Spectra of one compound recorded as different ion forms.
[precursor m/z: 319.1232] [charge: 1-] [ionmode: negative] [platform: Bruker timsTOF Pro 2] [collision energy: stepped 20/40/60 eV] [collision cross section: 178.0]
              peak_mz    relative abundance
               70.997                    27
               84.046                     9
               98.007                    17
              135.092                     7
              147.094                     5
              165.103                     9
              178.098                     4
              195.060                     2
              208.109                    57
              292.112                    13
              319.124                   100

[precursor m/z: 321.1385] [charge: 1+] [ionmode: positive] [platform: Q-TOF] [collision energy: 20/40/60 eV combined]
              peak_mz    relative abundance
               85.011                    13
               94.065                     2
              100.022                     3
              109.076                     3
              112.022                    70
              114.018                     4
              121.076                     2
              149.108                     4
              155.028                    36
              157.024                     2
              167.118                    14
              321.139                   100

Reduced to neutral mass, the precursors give 320.1305 from 319.1232 as [M-H]-; 320.1312 from 321.1385 as [M+H]+.
Molecular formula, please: C15H20N4O2S
Fragment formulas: from the [M-H]- precursor, 292.112 C14H18N3O2S-, 208.109 C10H14N3O2-, 165.103 C9H13N2O-, 98.007 C4H4NS-, 84.046 C4H6NO-
Structure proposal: CCn1cc(C2OCCC2C(=O)NCc2scnc2C)cn1
